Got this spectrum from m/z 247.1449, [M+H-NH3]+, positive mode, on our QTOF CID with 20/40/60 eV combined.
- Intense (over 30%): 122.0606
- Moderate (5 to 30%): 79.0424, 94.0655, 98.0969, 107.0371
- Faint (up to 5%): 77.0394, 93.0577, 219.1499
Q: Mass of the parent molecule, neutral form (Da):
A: 263.1634
Q: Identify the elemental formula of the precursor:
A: C14H19N2O2+
Q: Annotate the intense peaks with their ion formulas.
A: 122.0606 C7H8NO+; 107.0371 C6H5NO+; 98.0969 C6H12N+; 94.0655 C6H8N+; 79.0424 C5H5N+
Q: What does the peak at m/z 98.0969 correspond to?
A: C6H12N+
Q: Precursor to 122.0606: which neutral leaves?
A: C7H11NO
Q: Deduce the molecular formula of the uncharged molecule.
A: C14H21N3O2
Q: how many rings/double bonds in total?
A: 6
Q: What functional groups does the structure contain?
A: amide
Q: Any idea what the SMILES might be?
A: CCc1[nH]ccc1C(=O)NC1(C(N)=O)CCCCC1
